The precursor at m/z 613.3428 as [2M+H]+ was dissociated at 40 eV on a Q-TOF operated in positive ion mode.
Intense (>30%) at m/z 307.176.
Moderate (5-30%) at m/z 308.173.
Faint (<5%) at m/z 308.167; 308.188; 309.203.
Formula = C15H22N4O3
Precursor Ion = C30H45N8O6+
Fragments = 307.176 C15H23N4O3+
Rdbe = 7
